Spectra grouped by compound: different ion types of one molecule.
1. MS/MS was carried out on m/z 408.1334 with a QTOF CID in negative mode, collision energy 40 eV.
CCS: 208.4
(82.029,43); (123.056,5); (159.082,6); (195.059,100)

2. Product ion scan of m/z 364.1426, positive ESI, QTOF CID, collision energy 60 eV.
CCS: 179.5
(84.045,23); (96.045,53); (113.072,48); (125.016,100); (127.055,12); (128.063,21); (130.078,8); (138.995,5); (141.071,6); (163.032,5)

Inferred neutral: 363.1352 from 408.1334 as [M+HCOO]-; 363.1353 from 364.1426 as [M+H]+
Question: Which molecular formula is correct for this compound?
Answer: C18H22ClN3O3
Question: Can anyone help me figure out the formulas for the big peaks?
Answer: from the [M+H]+ precursor, 128.063 C10H8+; 125.016 C7H6Cl+; 113.072 C5H9N2O+; 96.045 C5H6NO+; 84.045 C4H6NO+
Question: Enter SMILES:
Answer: Cc1cc(CNC(=O)NCC2(c3ccc(Cl)cc3)CCOCC2)no1
Question: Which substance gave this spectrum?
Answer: 1-{[4-(4-chlorophenyl)oxan-4-yl]methyl}-3-[(5-methyl-1,2-oxazol-3-yl)methyl]urea
